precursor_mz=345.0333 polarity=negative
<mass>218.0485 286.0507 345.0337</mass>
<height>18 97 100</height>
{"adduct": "[M-H]-", "formula": "C14H11ClN6OS", "precursor_ion": "C14H10ClN6OS-", "fragments": "218.0485 C11H9ClN3-", "smiles": "O=C(Nc1nncs1)c1nc(C2CC2)n(-c2ccccc2Cl)n1", "name": "1-(2-chlorophenyl)-5-cyclopropyl-N-(1,3,4-thiadiazol-2-yl)-1H-1,2,4-triazole-3-carboxamide", "instrument": "Bruker timsTOF Pro 2", "collision_energy": "20 eV", "ccs": "189.9"}
